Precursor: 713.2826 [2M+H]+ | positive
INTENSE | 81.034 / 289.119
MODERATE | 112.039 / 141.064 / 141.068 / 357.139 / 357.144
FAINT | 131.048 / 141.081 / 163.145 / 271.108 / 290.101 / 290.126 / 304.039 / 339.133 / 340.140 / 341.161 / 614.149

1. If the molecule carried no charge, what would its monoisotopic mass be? 356.1372
2. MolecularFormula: C19H20N2O5
3. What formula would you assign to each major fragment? 357.144 C19H21N2O5+, 289.119 C15H17N2O4+, 81.034 C5H5O+
4. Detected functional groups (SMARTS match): carboxylic acid, amide, lactam, benzene ring, furan
5. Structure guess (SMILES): O=C(O)CC(NC(=O)C1CC(=O)N(Cc2ccco2)C1)c1ccccc1
6. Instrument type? Bruker timsTOF Pro 2
7. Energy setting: 40 eV
8. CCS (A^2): 270.4
